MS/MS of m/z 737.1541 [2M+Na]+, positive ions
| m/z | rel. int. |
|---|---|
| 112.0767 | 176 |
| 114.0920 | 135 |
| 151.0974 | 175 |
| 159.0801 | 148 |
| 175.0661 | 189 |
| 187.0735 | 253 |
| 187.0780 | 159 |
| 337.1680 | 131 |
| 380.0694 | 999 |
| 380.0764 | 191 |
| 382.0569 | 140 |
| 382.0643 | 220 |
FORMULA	C14H19N3O4S2
RDBE	7
SMILES	N1(S(=O)(=O)c2cc(C)sc2C)CCOC(c2nnc(CC)o2)C1
INSTRUMENT	Bruker timsTOF Pro 2
COLLISION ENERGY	60 eV
CCS	259.1
